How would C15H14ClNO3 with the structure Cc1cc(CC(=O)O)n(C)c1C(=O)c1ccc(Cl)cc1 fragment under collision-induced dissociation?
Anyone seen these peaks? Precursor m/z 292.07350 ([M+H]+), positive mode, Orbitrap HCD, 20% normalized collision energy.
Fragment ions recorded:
above 30% of base peak	138.99406
5-30%	108.08035
below 5%	292.07333 / 136.07535
